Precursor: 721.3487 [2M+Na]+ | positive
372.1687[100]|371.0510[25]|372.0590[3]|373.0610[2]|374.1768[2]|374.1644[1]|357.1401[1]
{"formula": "C21H23N3O2", "fragments": "372.1687 C21H23N3NaO2+", "instrument": "Bruker timsTOF Pro 2", "collision_energy": "60 eV", "ccs": "256.0"}
